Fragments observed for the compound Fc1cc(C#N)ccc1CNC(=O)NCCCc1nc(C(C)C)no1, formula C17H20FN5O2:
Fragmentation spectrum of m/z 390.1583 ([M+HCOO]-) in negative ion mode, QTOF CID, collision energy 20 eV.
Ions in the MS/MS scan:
170.036(5) (C9H4N3O-); 172.051(17) (C9H6N3O-); 281.140(28) (C16H17N4O-); 324.147(100) (C17H18N5O2-); 344.150(3) (C17H19FN5O2-)
